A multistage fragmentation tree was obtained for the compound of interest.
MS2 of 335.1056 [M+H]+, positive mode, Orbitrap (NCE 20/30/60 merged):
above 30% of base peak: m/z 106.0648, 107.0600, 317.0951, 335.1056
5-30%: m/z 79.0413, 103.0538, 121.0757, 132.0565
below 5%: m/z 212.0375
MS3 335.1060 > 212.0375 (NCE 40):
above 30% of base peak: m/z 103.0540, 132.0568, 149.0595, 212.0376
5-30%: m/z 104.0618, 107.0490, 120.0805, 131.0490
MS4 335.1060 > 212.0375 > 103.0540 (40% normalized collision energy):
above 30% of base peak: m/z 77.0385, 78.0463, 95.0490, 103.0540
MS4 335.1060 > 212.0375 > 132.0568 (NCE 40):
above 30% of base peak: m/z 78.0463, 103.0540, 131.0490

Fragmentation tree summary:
C16H19N2O4S+ -(C7H9NO)-> C9H10NO3S+ -(CH3NO3S)-> C8H7+
C16H19N2O4S+ -(C7H9NO)-> C9H10NO3S+ -(H2NO2S)-> C9H8O+
- What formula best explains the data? C16H18N2O4S
- Structure, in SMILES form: CCc1ccc(S(=O)(=O)NC(C)c2cccnc2)cc1C(=O)O
